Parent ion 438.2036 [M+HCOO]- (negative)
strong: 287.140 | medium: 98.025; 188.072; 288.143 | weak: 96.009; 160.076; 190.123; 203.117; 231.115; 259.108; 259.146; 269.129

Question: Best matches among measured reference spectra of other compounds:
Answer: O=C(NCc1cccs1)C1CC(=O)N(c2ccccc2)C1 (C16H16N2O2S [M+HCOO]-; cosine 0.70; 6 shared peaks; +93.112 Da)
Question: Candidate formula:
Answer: C23H27N3O3
Question: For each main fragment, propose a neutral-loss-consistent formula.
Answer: 287.140 C16H19N2O3-, 269.129 C16H17N2O2-, 259.146 C15H19N2O2-, 188.072 C11H10NO2-, 98.025 C4H4NO2-
Question: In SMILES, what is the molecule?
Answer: c1(C(=O)NC(C)CC)cccc(CNC(=O)C2CC(=O)N(c3ccccc3)C2)c1
Question: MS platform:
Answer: Bruker timsTOF Pro 2
Question: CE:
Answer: 40 eV
Question: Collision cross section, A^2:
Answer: 206.9
